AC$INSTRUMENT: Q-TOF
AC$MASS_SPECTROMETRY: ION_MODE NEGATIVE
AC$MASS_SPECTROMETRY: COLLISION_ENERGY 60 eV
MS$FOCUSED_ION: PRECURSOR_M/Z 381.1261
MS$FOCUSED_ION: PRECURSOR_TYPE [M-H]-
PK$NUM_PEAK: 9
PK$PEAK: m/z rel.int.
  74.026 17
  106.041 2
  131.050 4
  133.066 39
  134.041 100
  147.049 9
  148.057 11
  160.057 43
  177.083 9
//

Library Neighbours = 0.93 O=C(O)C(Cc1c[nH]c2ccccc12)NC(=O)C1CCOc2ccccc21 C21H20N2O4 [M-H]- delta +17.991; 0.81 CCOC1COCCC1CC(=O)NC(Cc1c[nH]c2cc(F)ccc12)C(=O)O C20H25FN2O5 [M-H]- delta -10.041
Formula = C21H19FN2O4
Groups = carboxylic acid; amide; benzene ring; indole; aryl fluoride
Smiles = O=C(O)C(Cc1c[nH]c2cc(F)ccc12)NC(=O)C1CCOc2ccccc21
